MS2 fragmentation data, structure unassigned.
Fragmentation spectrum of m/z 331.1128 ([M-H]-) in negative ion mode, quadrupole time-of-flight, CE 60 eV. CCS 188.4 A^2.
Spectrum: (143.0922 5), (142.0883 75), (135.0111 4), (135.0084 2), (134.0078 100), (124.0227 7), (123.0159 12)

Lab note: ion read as [M-H]-, so M = 331.1128 + 1.0073 = 332.1201 Da.
Taking C17H20N2O3S from the 74 candidates at 10 ppm (+1.8 ppm error, RDBE 9).
Going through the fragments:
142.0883 C7H12NO2-, loss of C10H7NOS
134.0078 C7H4NS-, loss of C10H15NO3
Cleavage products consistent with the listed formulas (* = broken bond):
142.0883 *NC1(C(=O)O)CCCCC1
134.0078 *c1nc2ccccc2s1
Pretty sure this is 1-[3-(1,3-benzothiazol-2-yl)propanamido]cyclohexane-1-carboxylic acid, C17H20N2O3S, SMILES O=C(CCc1nc2ccccc2s1)NC1(C(=O)O)CCCCC1.
